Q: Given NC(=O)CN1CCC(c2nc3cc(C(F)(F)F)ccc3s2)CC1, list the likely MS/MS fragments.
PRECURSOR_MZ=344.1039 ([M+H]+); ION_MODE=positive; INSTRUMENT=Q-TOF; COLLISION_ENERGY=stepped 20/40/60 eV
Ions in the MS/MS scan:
344.105   1.00 C15H17F3N3OS+; 301.081   0.04; 299.083   0.54 C14H14F3N2S+; 270.056   0.05 C13H11F3NS+; 258.038   0.06; 256.041   0.79 C12H9F3NS+; 255.031   0.03; 254.025   0.04 C12H7F3NS+; 244.041   0.04 C11H9F3NS+; 243.018   0.02; 241.018   0.28; 216.009   0.04 C9H5F3NS+; 204.010   0.02 C8H5F3NS+; 96.081   0.53 C6H10N+; 94.065   0.03 C6H8N+; 81.057   0.03 C5H7N+
